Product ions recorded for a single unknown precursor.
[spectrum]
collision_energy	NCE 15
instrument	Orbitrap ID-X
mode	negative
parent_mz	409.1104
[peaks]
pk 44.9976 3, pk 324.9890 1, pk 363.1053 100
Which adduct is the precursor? [M+HCOO]-. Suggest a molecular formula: C17H21ClN4OS. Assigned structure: Cc1nc(CN2CCCN(C(=O)Nc3cccc(Cl)c3)CC2)cs1.
